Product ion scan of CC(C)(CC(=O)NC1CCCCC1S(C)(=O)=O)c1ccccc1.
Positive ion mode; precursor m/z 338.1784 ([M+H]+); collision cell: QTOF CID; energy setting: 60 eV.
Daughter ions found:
(77.0394, 0.021) [C6H5+]
(79.0552, 0.091) [C6H7+]
(81.0012, 0.038) [CH5O2S+]
(81.0707, 0.201) [C6H9+]
(91.0548, 1.000)
(98.0971, 0.057) [C6H12N+]
(119.0863, 0.508) [C9H11+]
Ion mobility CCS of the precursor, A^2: 172.3
